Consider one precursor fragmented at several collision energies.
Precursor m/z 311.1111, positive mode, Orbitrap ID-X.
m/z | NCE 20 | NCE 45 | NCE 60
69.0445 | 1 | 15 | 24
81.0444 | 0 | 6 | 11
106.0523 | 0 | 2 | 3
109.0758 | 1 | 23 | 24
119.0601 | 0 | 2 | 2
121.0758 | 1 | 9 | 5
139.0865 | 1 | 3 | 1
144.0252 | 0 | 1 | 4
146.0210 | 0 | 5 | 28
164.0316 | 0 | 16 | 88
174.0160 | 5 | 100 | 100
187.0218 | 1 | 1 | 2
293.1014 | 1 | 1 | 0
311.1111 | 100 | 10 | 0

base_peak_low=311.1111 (C14H14F3N4O+); base_peak_high=174.0160 (C7H3F3NO+)
Adduct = [M+H]+
Formula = C14H13F3N4O
Smiles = O=C(c1ccc(C(F)(F)F)nc1)N1CC(Cn2ccnc2)C1
